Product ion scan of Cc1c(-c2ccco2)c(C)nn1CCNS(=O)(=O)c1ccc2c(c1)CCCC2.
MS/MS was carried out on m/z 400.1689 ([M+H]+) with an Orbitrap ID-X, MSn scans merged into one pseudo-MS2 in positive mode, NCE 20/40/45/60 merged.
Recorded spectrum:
strong (> 30 %)	159.0915 [C10H11N2+],175.0866 [C10H11N2O+],400.1687 [C21H26N3O3S+]
medium (5–30 %)	91.0541 [C7H7+],107.0491,145.0759 [C9H9N2+],162.0787 [C9H10N2O+],163.0865 [C9H11N2O+]
